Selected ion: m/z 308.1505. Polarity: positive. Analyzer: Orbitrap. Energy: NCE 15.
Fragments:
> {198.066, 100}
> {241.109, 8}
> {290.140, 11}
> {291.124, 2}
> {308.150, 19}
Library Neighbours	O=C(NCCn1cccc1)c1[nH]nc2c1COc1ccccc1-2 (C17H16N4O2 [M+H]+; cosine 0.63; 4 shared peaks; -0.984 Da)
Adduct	[M+H]+
Formula	C17H17N5O
Smiles	O=C(NCCn1cccc1)c1cccc(Nc2ncccn2)c1
